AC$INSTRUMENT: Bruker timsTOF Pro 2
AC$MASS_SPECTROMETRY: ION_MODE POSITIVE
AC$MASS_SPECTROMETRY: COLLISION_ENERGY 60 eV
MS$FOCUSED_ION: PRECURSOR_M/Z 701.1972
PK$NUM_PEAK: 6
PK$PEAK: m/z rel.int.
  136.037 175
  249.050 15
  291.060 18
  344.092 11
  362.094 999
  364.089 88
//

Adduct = [2M+Na]+
Neutral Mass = 339.1041
Formula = C18H17N3O2S
Fragments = 136.037 C5H7NNaO2+
Groups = amide, benzene ring, thiazole
Smiles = CC(=O)NC(C)C(=O)Nc1nc(-c2cccc3ccccc23)cs1
